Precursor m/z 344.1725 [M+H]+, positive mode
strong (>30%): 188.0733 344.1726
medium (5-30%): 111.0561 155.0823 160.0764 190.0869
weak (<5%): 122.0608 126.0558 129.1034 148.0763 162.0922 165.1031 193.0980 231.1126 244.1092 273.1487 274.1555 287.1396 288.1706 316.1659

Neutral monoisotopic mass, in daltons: 343.1644. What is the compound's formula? C17H21N5O3. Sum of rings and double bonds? 10. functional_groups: amide; methoxy; secondary amine; benzene ring; morpholine; pyrrolidine. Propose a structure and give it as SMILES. COc1ccc(-n2nnc(C(=O)N3CCOC4CNCC43)c2C)cc1. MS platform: Bruker timsTOF Pro 2. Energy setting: 20 eV. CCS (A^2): 191.0.
